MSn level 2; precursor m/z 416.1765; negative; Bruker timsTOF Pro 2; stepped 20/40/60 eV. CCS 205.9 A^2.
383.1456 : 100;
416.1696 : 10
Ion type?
[M-H]-
Formulas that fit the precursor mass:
C20H27N5O3S (+0.8 ppm), C15H31NO12 (-2.0 ppm), C25H24FN3O2 (-3.5 ppm), C15H27F4N5O2S (+3.9 ppm); 117 CHNOPSFCl formulas within 10 ppm
Based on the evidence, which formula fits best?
C20H27N5O3S
Peak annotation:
383.1456 C19H21N5O2S-
Output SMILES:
C(NC(=O)c1cccc(S(=O)(=O)N2CC(C)CC(C)C2)c1)c1nnc2n1CCC2
What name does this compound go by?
3-[(3,5-dimethylpiperidin-1-yl)sulfonyl]-N-({5H,6H,7H-pyrrolo[2,1-c][1,2,4]triazol-3-yl}methyl)benzamide
